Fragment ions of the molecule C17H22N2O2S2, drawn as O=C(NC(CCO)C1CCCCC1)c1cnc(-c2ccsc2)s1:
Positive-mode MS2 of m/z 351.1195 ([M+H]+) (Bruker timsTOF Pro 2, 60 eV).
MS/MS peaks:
**BIG PEAKS (> 30 %)** 167.9943
**MID-SIZE PEAKS (5–30 %)** 110.0063 124.0220 126.9676 136.0223 165.9785 211.0001
**SMALL PEAKS (≤ 5 %)** 81.0703 122.0064 123.0142
CCS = 191.5
